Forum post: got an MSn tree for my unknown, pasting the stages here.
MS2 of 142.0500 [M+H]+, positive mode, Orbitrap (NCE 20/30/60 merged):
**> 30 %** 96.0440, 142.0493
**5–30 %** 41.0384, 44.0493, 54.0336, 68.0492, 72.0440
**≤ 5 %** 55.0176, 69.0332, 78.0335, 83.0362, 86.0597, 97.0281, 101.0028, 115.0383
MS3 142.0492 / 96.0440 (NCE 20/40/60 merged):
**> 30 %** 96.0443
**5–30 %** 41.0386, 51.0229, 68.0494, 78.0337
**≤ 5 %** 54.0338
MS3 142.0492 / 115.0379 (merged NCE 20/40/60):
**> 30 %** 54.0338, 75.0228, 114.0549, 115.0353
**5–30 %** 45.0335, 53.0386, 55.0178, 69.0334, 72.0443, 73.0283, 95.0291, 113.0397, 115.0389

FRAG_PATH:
C6H8NO3+, minus CH2O2 gives C5H6NO+
- Which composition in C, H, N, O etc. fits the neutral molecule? C6H7NO3
- Assigned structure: O=C(O)CCc1cnco1
